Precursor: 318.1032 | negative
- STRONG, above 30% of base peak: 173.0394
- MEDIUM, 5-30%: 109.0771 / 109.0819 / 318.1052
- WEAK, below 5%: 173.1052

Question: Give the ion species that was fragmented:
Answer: [M-H]-
Question: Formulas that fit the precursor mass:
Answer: C14H17N5O2S (+0.6 ppm), C10H20ClF2N3O4 (-1.8 ppm), C8H23Cl2N7S (-2.5 ppm), C8H17ClF3N7O (-9.5 ppm); 52 CHNOPSFCl formulas within 10 ppm
Question: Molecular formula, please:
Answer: C14H17N5O2S
Question: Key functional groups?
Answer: aniline nitrogen; sulfonamide; benzene ring; imidazole
Question: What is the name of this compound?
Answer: N-(2-methyl-1H-1,3-benzodiazol-5-yl)-1-(propan-2-yl)-1H-imidazole-4-sulfonamide
Question: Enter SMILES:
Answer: Cc1nc2cc(NS(=O)(=O)c3cn(C(C)C)cn3)ccc2[nH]1
Question: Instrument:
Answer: Bruker timsTOF Pro 2
Question: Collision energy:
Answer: stepped 20/40/60 eV
Question: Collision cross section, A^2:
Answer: 166.5
